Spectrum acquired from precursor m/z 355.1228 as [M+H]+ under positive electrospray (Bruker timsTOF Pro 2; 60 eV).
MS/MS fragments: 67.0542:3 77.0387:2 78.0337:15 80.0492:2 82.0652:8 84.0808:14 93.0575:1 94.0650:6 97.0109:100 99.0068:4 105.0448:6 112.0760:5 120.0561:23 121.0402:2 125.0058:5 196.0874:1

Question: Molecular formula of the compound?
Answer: C18H18N4O2S
Question: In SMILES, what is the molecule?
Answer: O=C(Cc1cccs1)N1CCC(c2nc(-c3ccccn3)no2)CC1
Question: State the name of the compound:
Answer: 1-{4-[3-(pyridin-2-yl)-1,2,4-oxadiazol-5-yl]piperidin-1-yl}-2-(thiophen-2-yl)ethan-1-one
